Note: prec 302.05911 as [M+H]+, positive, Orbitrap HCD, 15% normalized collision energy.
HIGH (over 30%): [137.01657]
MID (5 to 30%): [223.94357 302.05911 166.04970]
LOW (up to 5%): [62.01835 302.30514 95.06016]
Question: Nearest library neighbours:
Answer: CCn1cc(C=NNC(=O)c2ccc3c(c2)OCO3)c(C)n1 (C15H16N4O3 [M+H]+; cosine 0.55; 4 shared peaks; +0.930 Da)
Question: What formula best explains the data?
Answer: C14H11N3O3S
Question: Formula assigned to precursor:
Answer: C14H12N3O3S+
Question: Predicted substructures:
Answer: amide; benzene ring; pyridine
Question: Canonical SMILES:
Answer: O=C(NC(=S)Nc1cccnc1)c1ccc2c(c1)OCO2
